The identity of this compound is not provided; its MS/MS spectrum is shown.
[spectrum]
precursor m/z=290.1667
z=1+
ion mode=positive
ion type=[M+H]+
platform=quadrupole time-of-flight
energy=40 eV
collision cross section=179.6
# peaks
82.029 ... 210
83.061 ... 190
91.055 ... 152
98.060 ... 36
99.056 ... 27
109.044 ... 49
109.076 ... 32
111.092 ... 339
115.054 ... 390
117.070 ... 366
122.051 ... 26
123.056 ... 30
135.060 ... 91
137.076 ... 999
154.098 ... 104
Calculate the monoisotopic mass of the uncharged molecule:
289.1590
Elemental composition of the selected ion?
C16H21FN3O+
Determine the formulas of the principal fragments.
137.076 C9H10F+; 117.070 C9H9+; 115.054 C9H7+
m/z 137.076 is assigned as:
C9H10F+
Which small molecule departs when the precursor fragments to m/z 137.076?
C7H11N3O
Identify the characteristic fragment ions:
109.044 = fluorobenzyl, 91.055 = benzyl/tropylium
What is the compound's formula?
C16H20FN3O
How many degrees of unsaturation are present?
8
Substructures:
amide, benzene ring, pyrazole, aryl fluoride
Please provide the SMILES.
CCc1nn(C)cc1C(=O)NC(C)c1ccc(F)c(C)c1
